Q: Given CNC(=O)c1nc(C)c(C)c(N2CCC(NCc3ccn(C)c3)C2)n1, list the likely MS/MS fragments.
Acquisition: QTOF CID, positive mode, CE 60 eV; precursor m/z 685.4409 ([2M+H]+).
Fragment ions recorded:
94.066 999
93.059 77
248.152 68
157.133 48
